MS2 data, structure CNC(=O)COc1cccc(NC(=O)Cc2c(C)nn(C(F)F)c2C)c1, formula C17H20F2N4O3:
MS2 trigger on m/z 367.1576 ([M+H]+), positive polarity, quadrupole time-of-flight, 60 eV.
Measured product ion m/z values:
# mz  height  annotation
77.0381  3  C6H5+
92.0501  4
94.0651  9  C6H8N+
104.0498  10  C7H6N+
109.0765  100  C6H9N2+
110.0598  3  C6H8NO+
112.0561  3  C6H7FN+
121.0772  3
122.0607  23
132.0451  10
137.0710  5  C7H9N2O+
147.0558  2  C8H7N2O+
159.0732  30  C7H9F2N2+
163.0870  7  C9H11N2O+
199.0888  2
CCS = 173.3
